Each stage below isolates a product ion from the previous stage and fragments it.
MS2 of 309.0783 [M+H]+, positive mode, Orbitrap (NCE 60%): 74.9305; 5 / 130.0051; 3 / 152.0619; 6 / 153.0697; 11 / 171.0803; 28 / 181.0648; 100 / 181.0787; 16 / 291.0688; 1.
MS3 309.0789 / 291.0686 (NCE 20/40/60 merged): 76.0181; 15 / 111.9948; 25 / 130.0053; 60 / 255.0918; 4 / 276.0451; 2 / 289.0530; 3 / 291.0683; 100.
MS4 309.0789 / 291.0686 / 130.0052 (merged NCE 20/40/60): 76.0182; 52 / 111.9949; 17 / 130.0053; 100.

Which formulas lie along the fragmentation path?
C18H14ClN2O+, minus H2O gives C18H12ClN2+
formula: C18H13ClN2O
smiles: O=C(Nc1ccc(Cl)cn1)c1ccc2c3c(cccc13)CC2
